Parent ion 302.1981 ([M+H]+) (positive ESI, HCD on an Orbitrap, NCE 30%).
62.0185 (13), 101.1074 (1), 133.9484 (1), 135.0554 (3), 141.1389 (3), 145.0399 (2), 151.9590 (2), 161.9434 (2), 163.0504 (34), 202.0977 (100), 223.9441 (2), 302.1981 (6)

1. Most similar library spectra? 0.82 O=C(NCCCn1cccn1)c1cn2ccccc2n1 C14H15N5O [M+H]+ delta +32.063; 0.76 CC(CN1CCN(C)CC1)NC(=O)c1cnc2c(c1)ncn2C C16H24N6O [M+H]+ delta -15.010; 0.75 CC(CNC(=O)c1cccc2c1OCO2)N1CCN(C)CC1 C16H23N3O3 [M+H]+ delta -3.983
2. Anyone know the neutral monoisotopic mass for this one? 301.1903
3. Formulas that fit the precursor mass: C8H25ClFN9 (+0.9 ppm), C16H23N5O (+1.9 ppm), C13H24FN5O2 (-1.9 ppm), C16H31NS2 (+3.4 ppm), C14H28N3O2P (-3.6 ppm); 6 CHNOPSFCl formulas within 5 ppm
4. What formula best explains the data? C16H23N5O
5. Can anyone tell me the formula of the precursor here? C16H24N5O+
6. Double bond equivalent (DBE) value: 8
7. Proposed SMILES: CC(CNC(=O)c1ccc2cc[nH]c2n1)N1CCN(C)CC1
